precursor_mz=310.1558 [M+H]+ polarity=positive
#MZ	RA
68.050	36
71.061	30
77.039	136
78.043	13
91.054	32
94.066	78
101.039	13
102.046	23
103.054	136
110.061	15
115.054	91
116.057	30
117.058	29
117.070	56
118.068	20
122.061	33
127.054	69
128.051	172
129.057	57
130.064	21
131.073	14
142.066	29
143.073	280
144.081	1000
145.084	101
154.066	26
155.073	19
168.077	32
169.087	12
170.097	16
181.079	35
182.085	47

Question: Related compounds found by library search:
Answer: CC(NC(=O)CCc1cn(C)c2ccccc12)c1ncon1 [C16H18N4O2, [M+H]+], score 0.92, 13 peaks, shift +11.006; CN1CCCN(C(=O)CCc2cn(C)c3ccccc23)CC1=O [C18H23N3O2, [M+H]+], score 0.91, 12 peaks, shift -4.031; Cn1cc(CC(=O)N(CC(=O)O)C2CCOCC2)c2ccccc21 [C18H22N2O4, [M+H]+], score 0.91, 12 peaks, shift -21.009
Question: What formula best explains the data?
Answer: C18H19N3O2
Question: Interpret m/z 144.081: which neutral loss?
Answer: C8H10N2O2
Question: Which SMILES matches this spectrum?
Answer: Cn1cc(CC(=O)NCc2cnc(C3CC3)o2)c2ccccc21
Question: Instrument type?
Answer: Bruker timsTOF Pro 2
Question: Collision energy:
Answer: 60 eV
Question: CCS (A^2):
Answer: 171.3
